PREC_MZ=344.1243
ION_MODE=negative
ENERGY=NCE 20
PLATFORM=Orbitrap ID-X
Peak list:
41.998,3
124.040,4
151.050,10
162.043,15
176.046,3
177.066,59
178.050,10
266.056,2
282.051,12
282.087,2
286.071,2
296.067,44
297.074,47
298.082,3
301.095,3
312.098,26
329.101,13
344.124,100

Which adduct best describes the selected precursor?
[M-H]-
What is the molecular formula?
C17H19N3O5
Annotated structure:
COc1cc(OC)c(OC)cc1C=NNC(=O)c1ccc(=O)n(C)c1
